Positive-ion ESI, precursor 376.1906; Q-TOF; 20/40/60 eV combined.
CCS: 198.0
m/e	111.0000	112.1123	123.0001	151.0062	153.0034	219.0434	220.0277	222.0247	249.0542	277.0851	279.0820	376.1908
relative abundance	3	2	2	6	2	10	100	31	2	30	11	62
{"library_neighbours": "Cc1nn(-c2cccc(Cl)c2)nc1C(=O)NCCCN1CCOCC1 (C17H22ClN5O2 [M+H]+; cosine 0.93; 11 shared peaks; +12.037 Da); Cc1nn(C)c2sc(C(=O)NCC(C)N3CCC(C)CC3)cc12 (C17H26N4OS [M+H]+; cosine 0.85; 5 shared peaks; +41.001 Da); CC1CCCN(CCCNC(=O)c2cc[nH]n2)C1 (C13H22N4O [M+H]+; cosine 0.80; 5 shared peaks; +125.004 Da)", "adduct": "[M+H]+", "candidate_formulas": "C16H26F5NO3 (+0.1 ppm), C19H26ClN5O (+2.0 ppm), C17H25N7OS (-2.1 ppm), C13H27F2N3O7 (+4.3 ppm), C19H23F2N5O (-10.0 ppm); 66 CHNOPSFCl formulas within 10 ppm", "formula": "C19H26ClN5O", "smiles": "Cc1nn(-c2cccc(Cl)c2)nc1C(=O)NCCCN1CCCC(C)C1"}
